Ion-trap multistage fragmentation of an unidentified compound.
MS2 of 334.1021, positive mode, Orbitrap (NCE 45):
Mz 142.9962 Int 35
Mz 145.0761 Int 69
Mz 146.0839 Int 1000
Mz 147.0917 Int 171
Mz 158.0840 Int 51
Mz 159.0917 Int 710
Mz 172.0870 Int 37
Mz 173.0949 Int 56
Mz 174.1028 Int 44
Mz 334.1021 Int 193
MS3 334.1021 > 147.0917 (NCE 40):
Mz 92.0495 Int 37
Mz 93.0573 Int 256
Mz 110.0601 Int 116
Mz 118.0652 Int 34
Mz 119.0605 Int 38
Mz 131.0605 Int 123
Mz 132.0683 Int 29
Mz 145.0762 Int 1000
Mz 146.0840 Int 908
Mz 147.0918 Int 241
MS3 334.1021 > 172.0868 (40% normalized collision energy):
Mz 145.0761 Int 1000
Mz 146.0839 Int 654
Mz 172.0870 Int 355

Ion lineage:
C16H17FN3O2S+ -(C7H6FNO2S)-> C9H11N2+
C16H17FN3O2S+ -(C6H7FO2S)-> C10H10N3+
- Which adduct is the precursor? [M+H]+
- Formula: C16H16FN3O2S
- Structure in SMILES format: Cc1ccn2cc(CCNS(=O)(=O)c3ccc(F)cc3)nc2c1
